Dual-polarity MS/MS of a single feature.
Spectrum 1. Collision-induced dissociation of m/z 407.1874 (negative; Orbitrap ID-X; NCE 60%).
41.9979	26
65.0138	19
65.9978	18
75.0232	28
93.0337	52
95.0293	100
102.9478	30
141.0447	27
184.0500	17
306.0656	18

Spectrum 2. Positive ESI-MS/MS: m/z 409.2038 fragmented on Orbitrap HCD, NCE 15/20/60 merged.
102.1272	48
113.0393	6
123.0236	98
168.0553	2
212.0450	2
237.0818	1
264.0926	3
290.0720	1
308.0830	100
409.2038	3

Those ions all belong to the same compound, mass 408.1947 from 407.1874 as [M-H]-, 408.1965 from 409.2038 as [M+H]+.
Formula	C23H25FN4O2
Fragments	from the [M+H]+ precursor, 308.0830 C17H11FN3O2+; 264.0926 C16H11FN3+; 123.0236 C7H4FO+; 102.1272 C6H16N+
Name	5-{[(3-fluorophenyl)carbonyl]amino}-1-phenyl-N,N-dipropyl-1H-pyrazole-4-carboxamide
Smiles	CCCN(CCC)C(=O)c1cnn(-c2ccccc2)c1NC(=O)c1cccc(F)c1
